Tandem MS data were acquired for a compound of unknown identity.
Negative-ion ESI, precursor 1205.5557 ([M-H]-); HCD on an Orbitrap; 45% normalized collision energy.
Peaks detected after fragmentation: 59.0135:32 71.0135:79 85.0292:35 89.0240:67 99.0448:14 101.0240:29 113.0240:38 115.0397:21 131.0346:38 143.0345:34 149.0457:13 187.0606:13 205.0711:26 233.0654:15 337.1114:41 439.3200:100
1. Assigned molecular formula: C57H90O27
2. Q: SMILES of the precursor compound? CC1OC(OC2C(OC(=O)C34CCC(C)(C)CC3C3=CCC5C6(C)CC(O)C(OC7OC(CO)C(O)C(O)C7OC7OCC(O)C(O)C7O)C(C)(C(=O)O)C6CCC5(C)C3(C)CC4)OCC(O)C2O)C(O)C(O)C1OC1OCC(O)C(O)C1O
